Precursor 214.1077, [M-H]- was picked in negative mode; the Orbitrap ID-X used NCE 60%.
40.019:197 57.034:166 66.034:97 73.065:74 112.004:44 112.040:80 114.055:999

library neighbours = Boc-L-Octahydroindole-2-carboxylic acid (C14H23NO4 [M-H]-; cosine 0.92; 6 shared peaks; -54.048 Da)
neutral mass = 215.1158
formula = C10H17NO4
fragments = 114.055 C5H8NO2-, 112.040 C5H6NO2-, 112.004 C4H2NO3-, 73.065 C4H9O-, 66.034 C4H4N-, 57.034 C3H5O-, 40.019 C2H2N-
class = Amino acids, peptides, and analogues
smiles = CC(C)(C)OC(=O)N1CCCC1C(=O)O
name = N-Boc-D-proline
